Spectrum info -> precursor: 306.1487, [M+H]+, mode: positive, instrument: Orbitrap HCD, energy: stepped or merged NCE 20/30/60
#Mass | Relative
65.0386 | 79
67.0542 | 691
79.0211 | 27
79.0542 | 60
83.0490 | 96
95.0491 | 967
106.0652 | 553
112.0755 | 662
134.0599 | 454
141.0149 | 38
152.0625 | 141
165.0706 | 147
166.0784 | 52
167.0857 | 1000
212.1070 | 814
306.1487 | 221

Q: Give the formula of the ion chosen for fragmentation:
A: C20H20NO2+
Q: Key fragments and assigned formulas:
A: 212.1070 C14H14NO+; 167.0857 C13H11+; 95.0491 C6H7O+
Q: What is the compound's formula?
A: C20H19NO2
Q: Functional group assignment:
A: amide; benzene ring; furan
Q: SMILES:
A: O=C(NCCc1ccoc1)C(c1ccccc1)c1ccccc1
